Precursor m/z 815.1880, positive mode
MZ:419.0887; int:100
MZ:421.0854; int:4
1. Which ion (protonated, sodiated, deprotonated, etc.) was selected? [2M+Na]+
2. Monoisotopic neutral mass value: 396.0989
3. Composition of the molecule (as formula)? C20H17ClN4O3
4. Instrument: Bruker timsTOF Pro 2
5. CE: 20/40/60 eV combined
6. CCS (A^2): 270.2
